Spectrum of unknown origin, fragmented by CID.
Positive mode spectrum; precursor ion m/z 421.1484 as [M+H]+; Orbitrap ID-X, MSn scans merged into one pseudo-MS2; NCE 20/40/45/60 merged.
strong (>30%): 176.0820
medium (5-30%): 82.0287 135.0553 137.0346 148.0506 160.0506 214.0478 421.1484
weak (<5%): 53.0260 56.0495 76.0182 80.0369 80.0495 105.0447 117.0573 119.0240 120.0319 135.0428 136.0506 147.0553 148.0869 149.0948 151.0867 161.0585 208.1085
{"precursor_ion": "C20H20F3N4O3+", "fragments": "214.0478 C10H7F3NO+; 176.0820 C9H10N3O+; 160.0506 C8H6N3O+; 148.0506 C7H6N3O+; 135.0553 C7H7N2O+", "formula": "C20H19F3N4O3", "groups": "amide; methoxy; benzene ring; pyridine; trifluoromethyl", "smiles": "COCCN(C)c1ccc(NC(=O)c2nc(-c3ccccc3)oc2C(F)(F)F)cn1", "name": "DGAT1-IN-3"}
